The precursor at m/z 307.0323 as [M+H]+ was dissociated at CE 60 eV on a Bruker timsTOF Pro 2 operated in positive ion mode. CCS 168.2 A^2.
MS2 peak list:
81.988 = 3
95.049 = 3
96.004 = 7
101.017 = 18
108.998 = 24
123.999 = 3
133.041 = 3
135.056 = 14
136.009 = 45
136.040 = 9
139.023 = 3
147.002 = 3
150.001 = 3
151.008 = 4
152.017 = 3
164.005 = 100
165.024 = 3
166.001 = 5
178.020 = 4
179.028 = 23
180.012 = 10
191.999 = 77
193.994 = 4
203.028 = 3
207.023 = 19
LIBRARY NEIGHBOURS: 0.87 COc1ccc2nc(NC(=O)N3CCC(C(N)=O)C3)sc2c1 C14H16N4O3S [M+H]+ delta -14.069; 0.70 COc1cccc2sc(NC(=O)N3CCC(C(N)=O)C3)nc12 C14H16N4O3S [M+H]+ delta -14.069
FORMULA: C12H10N4O2S2
FRAGMENTS: 191.999 C8H4N2O2S+; 164.005 C7H4N2OS+; 136.009 C6H4N2S+
GROUPS: amide, methoxy, benzene ring, thiazole
SMILES: COc1ccc2nc(NC(=O)c3snnc3C)sc2c1
